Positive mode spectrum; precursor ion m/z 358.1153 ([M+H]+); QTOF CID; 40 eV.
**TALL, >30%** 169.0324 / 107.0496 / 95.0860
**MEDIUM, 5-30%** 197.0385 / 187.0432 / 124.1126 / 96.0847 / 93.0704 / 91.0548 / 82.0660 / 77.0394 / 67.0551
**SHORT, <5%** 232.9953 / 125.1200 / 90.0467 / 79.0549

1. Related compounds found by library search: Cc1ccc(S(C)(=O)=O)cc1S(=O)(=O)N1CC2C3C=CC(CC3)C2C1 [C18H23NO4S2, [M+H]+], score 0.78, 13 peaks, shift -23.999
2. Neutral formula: C16H23NO4S2
3. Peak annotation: 169.0324 C8H9O2S+; 124.1126 C8H14N+; 95.0860 C7H11+; 93.0704 C7H9+; 91.0548 C7H7+; 82.0660 C5H8N+; 77.0394 C6H5+; 67.0551 C5H7+
4. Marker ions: 77.0394 = phenyl
5. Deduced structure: Cc1ccc(S(C)(=O)=O)cc1S(=O)(=O)N(C)CC1CC=CCC1
